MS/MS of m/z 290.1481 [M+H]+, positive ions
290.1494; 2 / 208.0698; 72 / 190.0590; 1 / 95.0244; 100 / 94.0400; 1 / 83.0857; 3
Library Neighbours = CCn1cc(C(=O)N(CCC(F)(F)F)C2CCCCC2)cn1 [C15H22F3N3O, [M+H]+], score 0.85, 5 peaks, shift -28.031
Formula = C13H18F3N3O
Smiles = O=C(c1cc[nH]n1)N(CCC(F)(F)F)C1CCCCC1
Instrument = Bruker timsTOF Pro 2
Collision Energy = stepped 20/40/60 eV
Ccs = 161.2
